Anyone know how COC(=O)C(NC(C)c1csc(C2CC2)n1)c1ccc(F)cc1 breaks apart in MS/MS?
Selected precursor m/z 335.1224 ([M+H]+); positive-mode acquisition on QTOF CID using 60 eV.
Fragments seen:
strong: m/z 85.011,152.054
medium: m/z 68.050 [C4H6N+],84.003,97.012,110.006 [C5H4NS+],118.065 [C8H8N+],124.022,136.022,139.056 [C8H8FO+]
weak: m/z 91.055,108.081
CCS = 177.4
